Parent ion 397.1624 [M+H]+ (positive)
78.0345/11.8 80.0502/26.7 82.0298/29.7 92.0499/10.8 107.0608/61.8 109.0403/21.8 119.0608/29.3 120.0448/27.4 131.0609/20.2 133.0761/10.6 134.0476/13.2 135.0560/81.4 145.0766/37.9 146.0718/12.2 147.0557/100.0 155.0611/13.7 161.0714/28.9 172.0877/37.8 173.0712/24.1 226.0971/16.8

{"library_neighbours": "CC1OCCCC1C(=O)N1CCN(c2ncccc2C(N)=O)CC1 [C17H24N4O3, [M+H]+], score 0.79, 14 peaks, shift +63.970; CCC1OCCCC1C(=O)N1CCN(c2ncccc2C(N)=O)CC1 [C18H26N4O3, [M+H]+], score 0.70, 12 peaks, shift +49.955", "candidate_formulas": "C11H22ClFN10O3 (+0.6 ppm), C19H20N6O4 (+1.3 ppm), C14H23ClF6N4 (+9.0 ppm); 129 CHNOPSFCl formulas within 10 ppm", "formula": "C19H20N6O4", "fragments": "172.0877 C10H10N3+, 147.0557 C8H7N2O+, 145.0766 C9H9N2+, 135.0560 C7H7N2O+, 107.0608 C6H7N2+", "groups": "amide, pyridine, piperazine, furan", "name": "2-(4-{3-[3-(furan-3-yl)-1,2,4-oxadiazol-5-yl]propanoyl}piperazin-1-yl)pyridine-3-carboxamide", "smiles": "c1occc1-c1noc(CCC(=O)N2CCN(c3ncccc3C(N)=O)CC2)n1", "instrument": "Bruker timsTOF Pro 2", "collision_energy": "60 eV", "ccs": "187.7"}
